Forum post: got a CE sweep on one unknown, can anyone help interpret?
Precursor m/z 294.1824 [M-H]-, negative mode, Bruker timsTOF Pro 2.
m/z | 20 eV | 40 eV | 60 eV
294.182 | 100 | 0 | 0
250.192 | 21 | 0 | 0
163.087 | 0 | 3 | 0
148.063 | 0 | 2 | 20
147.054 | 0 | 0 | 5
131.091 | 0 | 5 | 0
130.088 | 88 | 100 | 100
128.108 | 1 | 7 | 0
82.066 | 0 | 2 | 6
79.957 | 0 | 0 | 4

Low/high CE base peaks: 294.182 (C15H24N3O3-) / 130.088 (C6H12NO2-).
Fragment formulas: 250.192 C14H24N3O-, 148.063 C8H8N2O-, 130.088 C6H12NO2-. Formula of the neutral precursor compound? C15H25N3O3. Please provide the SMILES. Cc1nn(C)c(C)c1CCC(=O)NC(CC(C)C)C(=O)O.
